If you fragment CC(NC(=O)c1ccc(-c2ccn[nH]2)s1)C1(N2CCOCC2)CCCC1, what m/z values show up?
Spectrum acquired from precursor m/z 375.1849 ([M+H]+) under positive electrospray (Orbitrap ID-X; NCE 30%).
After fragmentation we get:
mid [5-30%]: 88.0756	95.0855. high [>30%]: 177.0119	194.0383	288.1169.
